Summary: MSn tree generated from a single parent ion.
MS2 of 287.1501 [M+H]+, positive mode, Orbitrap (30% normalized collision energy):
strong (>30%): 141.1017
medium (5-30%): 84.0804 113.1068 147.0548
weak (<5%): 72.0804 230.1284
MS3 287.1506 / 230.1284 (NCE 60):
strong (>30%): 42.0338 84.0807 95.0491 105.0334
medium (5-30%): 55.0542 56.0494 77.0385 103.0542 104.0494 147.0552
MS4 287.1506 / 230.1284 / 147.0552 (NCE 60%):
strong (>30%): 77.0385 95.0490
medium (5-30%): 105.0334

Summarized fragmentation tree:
C15H19N4O2+, minus C2H3NO gives C13H16N3O+, minus C5H9N gives C8H7N2O+
FORMULA	C15H18N4O2
SMILES	CC1(C)CNC(=O)C1NCc1nnc(-c2ccccc2)o1
NAME	4,4-dimethyl-3-{[(5-phenyl-1,3,4-oxadiazol-2-yl)methyl]amino}pyrrolidin-2-one
